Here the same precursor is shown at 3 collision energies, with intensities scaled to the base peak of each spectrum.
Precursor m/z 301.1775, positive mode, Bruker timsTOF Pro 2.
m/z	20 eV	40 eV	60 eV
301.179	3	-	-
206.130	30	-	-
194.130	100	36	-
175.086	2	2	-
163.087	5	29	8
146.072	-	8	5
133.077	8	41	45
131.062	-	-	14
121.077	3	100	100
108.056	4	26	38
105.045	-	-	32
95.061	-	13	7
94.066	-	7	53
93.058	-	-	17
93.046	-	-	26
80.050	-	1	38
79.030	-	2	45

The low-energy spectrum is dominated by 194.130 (C10H16N3O+), the high-energy spectrum by 121.077 (C7H9N2+).
- Ion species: [M+H]+
- Interpreted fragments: 206.130 C11H16N3O+; 194.130 C10H16N3O+; 163.087 C9H11N2O+; 133.077 C8H9N2+; 131.062 C8H7N2+; 121.077 C7H9N2+; 108.056 C5H6N3+; 105.045 C6H5N2+
- Give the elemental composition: C15H20N6O
- Structure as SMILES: CN1C(=O)CCC(CNc2cnccn2)C1c1cnn(C)c1
